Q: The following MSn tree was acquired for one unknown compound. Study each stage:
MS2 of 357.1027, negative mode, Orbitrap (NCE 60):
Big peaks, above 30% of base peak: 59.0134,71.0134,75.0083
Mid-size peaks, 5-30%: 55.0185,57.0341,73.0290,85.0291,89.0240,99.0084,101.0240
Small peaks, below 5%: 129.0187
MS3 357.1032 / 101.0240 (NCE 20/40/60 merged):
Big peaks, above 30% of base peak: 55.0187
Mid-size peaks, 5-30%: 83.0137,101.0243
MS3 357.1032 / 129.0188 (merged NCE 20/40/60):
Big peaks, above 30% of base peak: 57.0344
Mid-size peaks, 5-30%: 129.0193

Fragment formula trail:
C12H21O12-, minus C8H16O9 gives C4H5O3-
C12H21O12-, minus C7H16O8 gives C5H5O4-
1. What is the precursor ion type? [M-H]-
2. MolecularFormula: C12H22O12
3. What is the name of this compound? Lactobionic acid
4. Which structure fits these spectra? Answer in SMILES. O=C(O)C(O)C(O)C(OC1OC(CO)C(O)C(O)C1O)C(O)CO
